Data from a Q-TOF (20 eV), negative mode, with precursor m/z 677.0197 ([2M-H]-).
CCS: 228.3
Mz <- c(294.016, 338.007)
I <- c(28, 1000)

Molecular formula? C12H12ClF2NO4S.
